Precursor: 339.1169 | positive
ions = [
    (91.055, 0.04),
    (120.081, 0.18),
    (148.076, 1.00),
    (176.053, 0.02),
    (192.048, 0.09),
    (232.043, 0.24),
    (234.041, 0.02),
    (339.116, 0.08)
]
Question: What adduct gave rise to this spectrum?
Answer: [M+H]+
Question: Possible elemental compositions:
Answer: C19H18N2O2S (+2.1 ppm), C11H22N4O4S2 (+4.1 ppm), C13H21Cl2FN4O (+5.9 ppm); 80 CHNOPSFCl formulas within 10 ppm
Question: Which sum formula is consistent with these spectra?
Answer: C19H18N2O2S
Question: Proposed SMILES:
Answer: Cc1ccc(-c2csc(=O)n2CC(=O)N(C)c2ccccc2)cc1
Question: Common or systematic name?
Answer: N-methyl-2-[4-(4-methylphenyl)-2-oxo-2,3-dihydro-1,3-thiazol-3-yl]-N-phenylacetamide
Question: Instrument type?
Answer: Bruker timsTOF Pro 2
Question: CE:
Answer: 20 eV
Question: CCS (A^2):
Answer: 182.8
